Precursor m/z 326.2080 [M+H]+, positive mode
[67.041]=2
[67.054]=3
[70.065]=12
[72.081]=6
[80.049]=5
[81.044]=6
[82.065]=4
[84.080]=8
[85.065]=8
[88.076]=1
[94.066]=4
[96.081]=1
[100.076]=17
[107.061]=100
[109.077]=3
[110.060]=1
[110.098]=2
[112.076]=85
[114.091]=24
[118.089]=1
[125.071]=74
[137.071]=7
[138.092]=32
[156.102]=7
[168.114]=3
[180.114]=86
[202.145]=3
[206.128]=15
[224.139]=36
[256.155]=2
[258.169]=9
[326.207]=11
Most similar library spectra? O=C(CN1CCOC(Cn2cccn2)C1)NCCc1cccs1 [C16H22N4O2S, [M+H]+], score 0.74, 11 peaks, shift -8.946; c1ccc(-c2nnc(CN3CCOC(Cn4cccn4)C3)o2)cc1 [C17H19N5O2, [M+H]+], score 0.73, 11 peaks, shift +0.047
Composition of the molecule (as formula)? C16H27N3O4
Formula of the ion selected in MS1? C16H28N3O4+
Canonical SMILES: OC(COCC1CCCO1)CN1CCOC(Cn2cccn2)C1
Instrument: Bruker timsTOF Pro 2
Which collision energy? 40 eV
CCS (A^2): 172.0
